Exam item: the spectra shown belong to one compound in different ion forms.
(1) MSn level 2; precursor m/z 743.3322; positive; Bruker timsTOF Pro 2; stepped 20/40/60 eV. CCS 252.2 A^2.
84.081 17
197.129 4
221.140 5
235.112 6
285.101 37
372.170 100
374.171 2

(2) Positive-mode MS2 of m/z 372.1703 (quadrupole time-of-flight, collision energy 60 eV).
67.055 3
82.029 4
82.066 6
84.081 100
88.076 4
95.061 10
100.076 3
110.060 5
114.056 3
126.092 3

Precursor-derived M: 371.1625 from 743.3322 as [2M+H]+; 371.1630 from 372.1703 as [M+H]+.
Q: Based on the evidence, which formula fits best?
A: C15H25N5O4S
Q: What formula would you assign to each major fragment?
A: from the [M+H]+ precursor, 110.060 C6H8NO+, 95.061 C5H7N2+, 88.076 C4H10NO+, 84.081 C5H10N+, 82.066 C5H8N+
Q: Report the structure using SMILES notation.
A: C(=O)(NCCc1cn[nH]c1)N1CCCC(S(=O)(=O)N2CCOCC2)C1
